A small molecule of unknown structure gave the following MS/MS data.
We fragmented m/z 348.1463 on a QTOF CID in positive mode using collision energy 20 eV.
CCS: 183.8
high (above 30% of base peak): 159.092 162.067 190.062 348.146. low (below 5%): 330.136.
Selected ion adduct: [M+H]+
Formula: C19H17N5O2
Annotation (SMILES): Cc1[nH]c2ccnn2c(=O)c1CC(=O)Nc1ccc(C)c2ncccc12
